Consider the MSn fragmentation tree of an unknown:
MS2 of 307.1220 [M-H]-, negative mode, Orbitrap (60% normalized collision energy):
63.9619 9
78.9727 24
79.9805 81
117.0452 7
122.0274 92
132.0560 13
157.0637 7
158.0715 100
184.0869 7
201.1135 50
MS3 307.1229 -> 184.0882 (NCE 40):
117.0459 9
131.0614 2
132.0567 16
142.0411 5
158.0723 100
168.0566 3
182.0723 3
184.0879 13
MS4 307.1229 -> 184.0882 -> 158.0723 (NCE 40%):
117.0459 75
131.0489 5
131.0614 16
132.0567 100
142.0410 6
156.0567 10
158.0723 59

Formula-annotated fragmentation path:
C14H19N4O2S- -(C3H9NO2S)-> C11H10N3- -(C2H2)-> C9H8N3-
Q: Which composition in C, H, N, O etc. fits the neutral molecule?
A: C14H20N4O2S
Q: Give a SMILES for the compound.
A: CCCS(=O)(=O)N1CCN(c2nc3ccccc3[nH]2)CC1
